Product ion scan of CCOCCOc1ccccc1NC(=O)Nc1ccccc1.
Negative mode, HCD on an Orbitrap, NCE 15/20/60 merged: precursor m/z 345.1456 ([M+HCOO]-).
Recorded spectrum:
299.1391 100
180.1021 60
134.0604 29
132.0446 2
118.0291 6
108.0448 20
107.0371 9
92.0499 74
44.9977 33
43.0184 4
41.0028 2
